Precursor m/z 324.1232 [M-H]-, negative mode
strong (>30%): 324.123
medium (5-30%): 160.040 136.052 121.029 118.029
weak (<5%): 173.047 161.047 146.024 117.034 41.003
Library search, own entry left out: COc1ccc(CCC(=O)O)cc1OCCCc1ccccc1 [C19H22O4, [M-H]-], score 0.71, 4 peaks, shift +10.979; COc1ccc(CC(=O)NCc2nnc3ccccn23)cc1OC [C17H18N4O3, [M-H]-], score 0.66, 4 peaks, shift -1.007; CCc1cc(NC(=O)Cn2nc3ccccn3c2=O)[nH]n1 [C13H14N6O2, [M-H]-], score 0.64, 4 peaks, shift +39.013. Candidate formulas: C17H21F2NOS (-2.2 ppm), C11H20F5NO4 (-2.4 ppm), C19H19NO4 (-2.9 ppm), C10H21FN5O4P (-3.2 ppm); 25 CHNOPSFCl formulas within 5 ppm. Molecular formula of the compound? C19H19NO4. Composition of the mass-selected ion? C19H18NO4-. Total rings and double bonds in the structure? 11. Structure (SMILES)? COc1ccc(CCNc2cc(=O)oc3ccccc23)cc1OC. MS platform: Orbitrap ID-X. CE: stepped or merged NCE 20/45/60.
